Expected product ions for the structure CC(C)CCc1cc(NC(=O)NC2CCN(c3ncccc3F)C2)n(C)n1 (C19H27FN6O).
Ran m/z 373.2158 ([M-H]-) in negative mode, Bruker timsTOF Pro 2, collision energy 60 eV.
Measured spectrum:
**MEDIUM** 94.041 [C4H4N3-], 164.118 [C9H14N3-], 166.134 [C9H16N3-]
**LARGE** 151.111
